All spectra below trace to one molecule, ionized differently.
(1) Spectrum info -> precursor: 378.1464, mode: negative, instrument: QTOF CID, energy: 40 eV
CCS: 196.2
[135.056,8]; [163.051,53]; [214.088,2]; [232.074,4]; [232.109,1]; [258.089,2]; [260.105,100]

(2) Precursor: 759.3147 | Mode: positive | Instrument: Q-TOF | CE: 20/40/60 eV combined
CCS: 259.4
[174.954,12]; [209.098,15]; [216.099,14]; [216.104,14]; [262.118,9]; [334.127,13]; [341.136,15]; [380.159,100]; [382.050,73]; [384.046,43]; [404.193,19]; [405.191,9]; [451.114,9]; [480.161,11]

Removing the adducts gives 379.1537 from 378.1464 as [M-H]-; 379.1537 from 759.3147 as [2M+H]+.
1. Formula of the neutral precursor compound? C21H21N3O4
2. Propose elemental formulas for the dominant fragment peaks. from the [M-H]- precursor, 260.105 C13H14N3O3-, 232.074 C11H10N3O3-, 163.051 C8H7N2O2-, 135.056 C7H7N2O-
3. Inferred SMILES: Cn1c(=O)oc2ccc(NC(=O)C3CCCN3C(=O)Cc3ccccc3)cc21
